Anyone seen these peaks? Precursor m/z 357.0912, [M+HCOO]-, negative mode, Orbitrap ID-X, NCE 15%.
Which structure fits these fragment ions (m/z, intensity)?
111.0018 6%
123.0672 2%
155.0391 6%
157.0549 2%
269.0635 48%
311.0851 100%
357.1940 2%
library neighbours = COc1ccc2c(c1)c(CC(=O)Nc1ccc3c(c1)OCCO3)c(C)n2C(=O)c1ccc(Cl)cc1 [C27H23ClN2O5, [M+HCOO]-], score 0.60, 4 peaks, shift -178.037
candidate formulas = C15H18FO4P (+1.0 ppm), C17H13F5 (-2.4 ppm), C10H16N8S2 (-3.0 ppm), C12H19F3N2S2 (-3.8 ppm); 29 CHNOPSFCl formulas within 5 ppm
formula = C10H16N8S2
neutral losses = CH2O2 (formic acid from the adduct) to 311.0851
class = Organoheterocyclic compounds > Azoles > Thiazoles
smiles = CN=C(NC#N)NCCSCc1csc(N=C(N)N)n1
name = Tiotidine
